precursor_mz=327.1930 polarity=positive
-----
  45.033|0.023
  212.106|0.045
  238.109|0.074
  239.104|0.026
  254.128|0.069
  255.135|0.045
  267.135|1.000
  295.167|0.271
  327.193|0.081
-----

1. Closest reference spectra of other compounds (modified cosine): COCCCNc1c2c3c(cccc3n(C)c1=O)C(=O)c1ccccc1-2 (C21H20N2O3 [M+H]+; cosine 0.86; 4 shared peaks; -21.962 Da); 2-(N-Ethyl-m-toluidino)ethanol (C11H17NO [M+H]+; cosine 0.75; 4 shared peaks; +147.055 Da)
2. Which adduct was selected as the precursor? [M+H]+
3. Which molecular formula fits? C17H22N6O
4. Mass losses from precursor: CH4O (methanol) to 295.167
5. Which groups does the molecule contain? methoxy, aniline nitrogen, benzene ring, pyrazole, pyrimidine
6. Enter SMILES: COCCCNc1nc(Nc2ccccc2C)c2cnn(C)c2n1
7. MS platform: Orbitrap ID-X
8. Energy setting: 45% (normalized)
